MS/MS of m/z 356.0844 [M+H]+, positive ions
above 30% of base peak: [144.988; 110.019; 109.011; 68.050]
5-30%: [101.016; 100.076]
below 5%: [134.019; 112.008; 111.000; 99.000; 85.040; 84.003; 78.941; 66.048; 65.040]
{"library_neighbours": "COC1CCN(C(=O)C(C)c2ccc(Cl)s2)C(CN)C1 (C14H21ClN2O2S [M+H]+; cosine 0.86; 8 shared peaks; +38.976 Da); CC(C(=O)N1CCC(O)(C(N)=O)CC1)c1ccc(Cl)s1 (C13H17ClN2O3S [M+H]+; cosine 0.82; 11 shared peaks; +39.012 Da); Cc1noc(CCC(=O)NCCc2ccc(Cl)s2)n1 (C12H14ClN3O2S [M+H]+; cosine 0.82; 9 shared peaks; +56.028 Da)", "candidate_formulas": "C12H21NO7S2 (+3.3 ppm), C15H18ClN3O3S (+3.9 ppm), C11H8F3N9O2 (+5.1 ppm), C18H14ClF4N (+5.7 ppm), C9H18F4N3O3PS (+8.1 ppm); 114 CHNOPSFCl formulas within 10 ppm", "formula": "C15H18ClN3O3S", "groups": "amide, methoxy, pyrrolidine, thiophene, aryl chloride", "smiles": "COC1CC(c2nnc(C)o2)N(C(=O)C(C)c2ccc(Cl)s2)C1", "instrument": "Bruker timsTOF Pro 2", "collision_energy": "60 eV"}
